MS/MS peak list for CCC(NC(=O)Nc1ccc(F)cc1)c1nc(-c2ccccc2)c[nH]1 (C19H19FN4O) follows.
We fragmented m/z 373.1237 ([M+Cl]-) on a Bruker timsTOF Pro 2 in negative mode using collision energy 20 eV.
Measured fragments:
337.1501 194 C19H18FN4O-
200.1230 170
200.1183 999 C12H14N3-
183.0981 48
